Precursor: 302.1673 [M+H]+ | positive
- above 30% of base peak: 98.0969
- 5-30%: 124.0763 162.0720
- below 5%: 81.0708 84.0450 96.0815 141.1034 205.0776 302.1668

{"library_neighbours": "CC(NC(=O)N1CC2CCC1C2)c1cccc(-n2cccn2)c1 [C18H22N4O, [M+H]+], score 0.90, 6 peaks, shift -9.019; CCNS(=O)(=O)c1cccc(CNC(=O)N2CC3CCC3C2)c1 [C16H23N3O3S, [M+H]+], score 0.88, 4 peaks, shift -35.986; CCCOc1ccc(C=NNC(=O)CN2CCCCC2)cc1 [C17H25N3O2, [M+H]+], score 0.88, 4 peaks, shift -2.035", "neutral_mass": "301.1590", "candidate_formulas": "C9H22ClF2N7 (+2.3 ppm), C17H20FN3O (+3.3 ppm), C12H20F5N3 (+7.6 ppm); 20 CHNOPSFCl formulas within 10 ppm", "formula": "C17H20FN3O", "fragments": "162.0720 C10H9FN+; 124.0763 C7H10NO+; 98.0969 C6H12N+", "smiles": "N(CC=C)(C(=O)NCCc1c[nH]c2ccc(F)cc12)C1CC1", "name": "3-cyclopropyl-1-[2-(5-fluoro-1H-indol-3-yl)ethyl]-3-(prop-2-en-1-yl)urea", "instrument": "Bruker timsTOF Pro 2", "collision_energy": "20 eV", "ccs": "164.5"}
